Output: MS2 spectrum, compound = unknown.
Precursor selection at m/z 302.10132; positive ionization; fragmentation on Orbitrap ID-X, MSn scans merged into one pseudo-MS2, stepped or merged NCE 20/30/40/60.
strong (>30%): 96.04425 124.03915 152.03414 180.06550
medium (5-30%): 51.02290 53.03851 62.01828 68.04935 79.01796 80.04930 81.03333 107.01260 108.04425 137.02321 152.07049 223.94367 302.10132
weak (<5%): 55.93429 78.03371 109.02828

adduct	[M+H]+
formula	C16H15NO5
smiles	CCOC(=O)c1ccc(Oc2ccc3c(c2)OCO3)c(N)c1
